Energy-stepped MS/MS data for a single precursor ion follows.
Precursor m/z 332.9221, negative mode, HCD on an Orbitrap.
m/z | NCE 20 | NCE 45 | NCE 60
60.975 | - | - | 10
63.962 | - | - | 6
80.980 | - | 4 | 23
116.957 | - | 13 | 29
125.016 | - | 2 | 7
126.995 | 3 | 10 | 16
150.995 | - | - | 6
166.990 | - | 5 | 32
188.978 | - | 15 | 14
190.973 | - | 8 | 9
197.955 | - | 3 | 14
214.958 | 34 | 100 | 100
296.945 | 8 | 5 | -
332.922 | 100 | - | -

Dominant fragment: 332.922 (C12H7Cl2O3S2-) at low energy, 214.958 (C8H4ClO3S-) at high energy.
1. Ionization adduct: [M-H]-
2. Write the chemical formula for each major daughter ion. 214.958 C8H4ClO3S-; 197.955 C8H3ClO2S-; 188.978 C7H6ClO2S-; 116.957 C4H2ClS-; 80.980 C4HS-
3. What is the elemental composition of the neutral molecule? C12H8Cl2O3S2
4. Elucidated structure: O=C(CS(=O)(=O)c1ccc(Cl)cc1)c1ccc(Cl)s1
5. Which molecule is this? 2-[(4-chlorophenyl)sulfonyl]-1-(5-chloro-2-thienyl)ethanone
